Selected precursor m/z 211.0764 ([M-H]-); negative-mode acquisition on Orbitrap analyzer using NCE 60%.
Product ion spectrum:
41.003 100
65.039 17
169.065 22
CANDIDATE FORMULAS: C14H12O2 (-0.3 ppm), C6H16N2O4S (+2.8 ppm), C9H13ClN4 (+3.8 ppm); 8 CHNOPSFCl formulas within 5 ppm
FORMULA: C14H12O2
PRECURSOR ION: C14H11O2-
RDBE: 9
SMILES: Oc1cc(O)cc(C=Cc2ccccc2)c1
NAME: Pinosylvin
MAIN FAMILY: Pinaceae
